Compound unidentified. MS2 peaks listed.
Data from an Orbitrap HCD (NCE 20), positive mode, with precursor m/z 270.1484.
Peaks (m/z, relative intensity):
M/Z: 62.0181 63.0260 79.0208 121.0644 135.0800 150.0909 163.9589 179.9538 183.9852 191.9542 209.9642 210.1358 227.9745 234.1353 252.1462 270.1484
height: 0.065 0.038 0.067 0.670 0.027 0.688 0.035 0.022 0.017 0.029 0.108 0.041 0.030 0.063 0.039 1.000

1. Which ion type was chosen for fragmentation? [M+H-H2O]+
2. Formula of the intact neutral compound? C17H21NO3
3. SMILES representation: c1cc(CCNC(C)C(O)c2ccc(O)cc2)ccc1O
4. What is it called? ritodrine
